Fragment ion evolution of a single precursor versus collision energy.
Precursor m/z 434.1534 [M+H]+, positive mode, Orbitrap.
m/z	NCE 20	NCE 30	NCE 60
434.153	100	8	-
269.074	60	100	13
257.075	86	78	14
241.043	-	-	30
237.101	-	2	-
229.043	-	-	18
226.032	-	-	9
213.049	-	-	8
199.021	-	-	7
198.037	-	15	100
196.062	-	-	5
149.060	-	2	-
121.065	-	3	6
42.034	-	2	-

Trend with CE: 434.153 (C24H24N3O3S+) dominant early, 198.037 (C12H8NS+) dominant late.
Formula: C24H23N3O3S
Name: N-[(6-ETHYL-5-OXO-5,6-DIHYDROPYRIDO[2,3-B][1,5]BENZOTHIAZEPIN-9-YL)METHYL]-2-(3-METHYLPHENOXY)ACETAMIDE
Smiles: CCN1C(=O)c2cccnc2Sc2cc(CNC(=O)COc3cccc(C)c3)ccc21
